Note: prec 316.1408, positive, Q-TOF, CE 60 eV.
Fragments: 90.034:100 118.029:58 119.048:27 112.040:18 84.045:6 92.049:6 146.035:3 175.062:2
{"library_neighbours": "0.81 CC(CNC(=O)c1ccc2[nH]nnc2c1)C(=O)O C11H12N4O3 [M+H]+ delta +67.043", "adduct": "[M+H]+", "neutral_mass": "315.1331", "formula": "C15H17N5O3", "smiles": "CCCN(C(=O)c1ccc2[nH]nnc2c1)C1CC(=O)N(C)C1=O"}
